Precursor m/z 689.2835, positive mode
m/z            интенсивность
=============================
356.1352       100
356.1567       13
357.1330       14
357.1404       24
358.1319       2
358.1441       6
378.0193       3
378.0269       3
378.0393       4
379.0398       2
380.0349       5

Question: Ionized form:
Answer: [2M+Na]+
Question: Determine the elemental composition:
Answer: C20H19N3O2
Question: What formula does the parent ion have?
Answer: C40H38N6NaO4+
Question: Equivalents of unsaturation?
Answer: 13
Question: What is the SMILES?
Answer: O=C(Cc1nc2ccc(-c3ccccc3)cc2c(=O)[nH]1)N1CCCC1
Question: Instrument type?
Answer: Bruker timsTOF Pro 2
Question: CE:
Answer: 40 eV
Question: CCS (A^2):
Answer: 253.3
